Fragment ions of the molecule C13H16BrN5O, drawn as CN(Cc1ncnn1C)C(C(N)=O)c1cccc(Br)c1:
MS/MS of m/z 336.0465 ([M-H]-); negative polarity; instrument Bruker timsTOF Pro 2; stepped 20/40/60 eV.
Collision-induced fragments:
**30-100%** 96.0565	211.9722
**5-30%** 78.9184
**0-5%** 94.0407	212.0074
CCS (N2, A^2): 180.0
